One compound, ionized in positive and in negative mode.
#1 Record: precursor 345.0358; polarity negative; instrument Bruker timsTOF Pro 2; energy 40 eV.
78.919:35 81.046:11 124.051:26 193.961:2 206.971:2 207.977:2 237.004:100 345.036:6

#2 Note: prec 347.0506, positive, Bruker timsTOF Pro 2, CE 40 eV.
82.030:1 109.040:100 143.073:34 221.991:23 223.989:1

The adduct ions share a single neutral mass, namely 346.0431 from 345.0358 as [M-H]-, 346.0433 from 347.0506 as [M+H]+.
State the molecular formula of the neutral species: C15H15BrN4O. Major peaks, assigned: from the [M-H]- precursor, 237.004 C10H10BrN2-, 124.051 C5H6N3O-, 81.046 C4H5N2-, 78.919 Br-. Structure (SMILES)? [nH]1ncc(C(=O)NCCc2c[nH]c3ccc(Br)cc23)c1C.
